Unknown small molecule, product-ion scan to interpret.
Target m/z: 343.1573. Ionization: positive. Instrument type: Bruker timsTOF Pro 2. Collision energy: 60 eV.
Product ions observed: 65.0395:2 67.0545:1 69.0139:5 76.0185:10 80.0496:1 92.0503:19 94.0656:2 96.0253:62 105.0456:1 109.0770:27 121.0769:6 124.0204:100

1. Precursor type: [M+H]+
2. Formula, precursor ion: C18H20FN4O2+
3. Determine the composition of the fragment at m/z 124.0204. C6H3FNO+
4. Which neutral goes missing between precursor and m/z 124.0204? C12H17N3O
5. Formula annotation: C18H19FN4O2
6. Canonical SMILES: Cc1ccc(NC(=O)C2CCCN(C(=O)c3ccncc3F)C2)nc1
7. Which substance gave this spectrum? 1-(3-fluoropyridine-4-carbonyl)-N-(5-methylpyridin-2-yl)piperidine-3-carboxamide
